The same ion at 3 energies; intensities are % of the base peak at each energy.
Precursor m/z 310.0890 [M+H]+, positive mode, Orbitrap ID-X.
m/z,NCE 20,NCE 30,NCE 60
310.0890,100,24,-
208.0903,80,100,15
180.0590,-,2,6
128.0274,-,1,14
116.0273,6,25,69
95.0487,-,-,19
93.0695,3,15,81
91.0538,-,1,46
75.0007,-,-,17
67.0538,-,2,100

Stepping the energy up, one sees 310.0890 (C13H17ClN5S+) lose its lead to 67.0538 (C5H7+).
1. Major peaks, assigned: 208.0903 C10H14N3S+, 128.0274 C4H6N3S+, 116.0273 C3H6N3S+, 93.0695 C7H9+, 91.0538 C7H7+, 67.0538 C5H7+
2. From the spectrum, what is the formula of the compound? C13H16ClN5S
3. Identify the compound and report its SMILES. Cc1nsc(N2C3CCC2CC(n2cc(Cl)cn2)C3)n1
